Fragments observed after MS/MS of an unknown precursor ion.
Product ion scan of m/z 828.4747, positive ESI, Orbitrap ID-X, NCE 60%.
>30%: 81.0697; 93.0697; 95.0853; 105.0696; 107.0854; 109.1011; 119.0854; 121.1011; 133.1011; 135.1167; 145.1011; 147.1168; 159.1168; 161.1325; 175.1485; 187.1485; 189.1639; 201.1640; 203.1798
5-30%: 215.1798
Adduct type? [M+NH4]+
What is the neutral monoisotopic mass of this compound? 810.4402
Deduce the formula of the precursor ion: C42H70NO15+
Major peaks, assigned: 133.1011 C10H13+, 121.1011 C9H13+, 119.0854 C9H11+, 107.0854 C8H11+, 95.0853 C7H11+
Write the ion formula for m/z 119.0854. C9H11+
Determine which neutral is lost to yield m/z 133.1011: C32H57NO15
Give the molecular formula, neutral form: C42H66O15
rdbe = 10
What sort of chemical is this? Prenol lipids / Terpene glycosides
Assign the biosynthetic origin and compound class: Terpenoids / Triterpenoids / Oleanane triterpenoids
Structural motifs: carboxylic acid; ester; alcohol; glycoside
Assigned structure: CC1(C)CCC2(C(=O)OC3OC(CO)C(O)C(O)C3O)CCC3(C)C(=CCC4C5(C)CC(O)C(OC6OC(C(=O)O)C(O)C(O)C6O)C(C)(C)C5CCC43C)C2C1
Where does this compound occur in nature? Galium rivale
